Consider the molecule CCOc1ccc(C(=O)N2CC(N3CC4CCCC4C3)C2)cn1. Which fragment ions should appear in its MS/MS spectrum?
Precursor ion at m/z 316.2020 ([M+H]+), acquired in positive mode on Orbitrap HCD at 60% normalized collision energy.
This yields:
strong (>30%): 122.0234 [C6H4NO2+] 150.1277 [C10H16N+]
medium (5-30%): 81.0696 [C6H9+] 95.0853 [C7H11+] 124.1119 [C8H14N+] 150.0549 [C8H8NO2+]
weak (<5%): 67.0539 [C5H7+] 68.0492 [C4H6N+] 70.0648 [C4H8N+] 93.0696 [C7H9+] 94.0284 [C5H4NO+] 133.0647 151.1229 [C9H15N2+] 166.1466 [C10H18N2+]
